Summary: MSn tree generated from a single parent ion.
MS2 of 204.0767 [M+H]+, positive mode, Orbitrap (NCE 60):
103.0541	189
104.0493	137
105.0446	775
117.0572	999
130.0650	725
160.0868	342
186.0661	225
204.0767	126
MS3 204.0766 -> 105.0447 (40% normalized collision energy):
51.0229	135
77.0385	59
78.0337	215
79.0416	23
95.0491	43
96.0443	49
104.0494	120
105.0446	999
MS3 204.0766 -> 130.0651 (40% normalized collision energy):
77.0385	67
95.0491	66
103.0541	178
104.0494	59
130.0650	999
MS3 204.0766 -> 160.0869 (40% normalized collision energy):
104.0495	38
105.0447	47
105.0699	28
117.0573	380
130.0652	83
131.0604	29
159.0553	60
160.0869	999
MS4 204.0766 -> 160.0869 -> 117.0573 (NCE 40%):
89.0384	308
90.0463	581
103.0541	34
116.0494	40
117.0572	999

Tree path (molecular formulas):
C10H10N3O2+ -(CO2)-> C9H10N3+ -(CH3N2)-> C8H7N+
Deduce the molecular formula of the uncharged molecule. C10H9N3O2
Identity: 1-methyl-3-(pyridin-4-yl)-1H-pyrazole-4-carboxylic acid
Structural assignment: c1cnccc1-c1nn(C)cc1C(=O)O
